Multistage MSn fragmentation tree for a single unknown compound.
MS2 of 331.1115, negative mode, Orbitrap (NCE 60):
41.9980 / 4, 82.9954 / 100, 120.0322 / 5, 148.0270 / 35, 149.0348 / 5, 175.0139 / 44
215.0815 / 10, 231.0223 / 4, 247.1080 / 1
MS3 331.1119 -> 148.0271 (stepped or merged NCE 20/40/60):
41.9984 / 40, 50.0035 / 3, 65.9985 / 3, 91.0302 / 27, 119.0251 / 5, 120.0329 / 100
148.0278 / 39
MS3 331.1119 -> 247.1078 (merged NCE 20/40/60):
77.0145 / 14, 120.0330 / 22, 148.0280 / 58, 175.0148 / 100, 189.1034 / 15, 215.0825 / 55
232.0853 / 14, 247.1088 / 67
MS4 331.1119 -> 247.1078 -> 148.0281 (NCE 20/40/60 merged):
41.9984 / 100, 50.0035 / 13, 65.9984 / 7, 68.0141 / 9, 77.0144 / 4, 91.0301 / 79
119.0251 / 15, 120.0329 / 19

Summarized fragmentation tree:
C17H19N2O3S- -(C4H4S)-> C13H15N2O3-
{"adduct": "[M-H]-", "formula": "C17H20N2O3S", "smiles": "CCCCC(=O)Nc1ccc(NC(=O)c2cccs2)cc1OC"}
